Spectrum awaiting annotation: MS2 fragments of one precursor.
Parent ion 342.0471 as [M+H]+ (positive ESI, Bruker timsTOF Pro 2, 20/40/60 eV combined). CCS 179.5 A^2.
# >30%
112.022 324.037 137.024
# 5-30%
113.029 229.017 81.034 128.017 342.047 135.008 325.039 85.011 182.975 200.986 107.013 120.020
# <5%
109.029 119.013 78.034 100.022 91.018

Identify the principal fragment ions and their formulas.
324.037 C14H14NO4S2+, 137.024 C7H5O3+, 112.022 C5H6NS+
Write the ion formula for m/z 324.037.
C14H14NO4S2+
Losses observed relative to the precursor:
H2O (water) to 324.037
Elemental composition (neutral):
C14H15NO5S2
Double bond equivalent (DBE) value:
8
Proposed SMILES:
CCOc1ccc(S(=O)(=O)Nc2cscc2C)cc1C(=O)O
Name:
2-ethoxy-5-[(4-methylthiophen-3-yl)sulfamoyl]benzoic acid
